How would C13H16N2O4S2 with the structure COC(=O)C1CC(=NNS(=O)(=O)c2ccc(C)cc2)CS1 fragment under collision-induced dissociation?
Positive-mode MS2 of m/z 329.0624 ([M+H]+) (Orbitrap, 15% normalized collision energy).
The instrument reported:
+++, above 30% of base peak at m/z 130.032 158.027 173.038.
++, 5-30% at m/z 103.021 126.001 159.035 174.046.
+, below 5% at m/z 100.022.
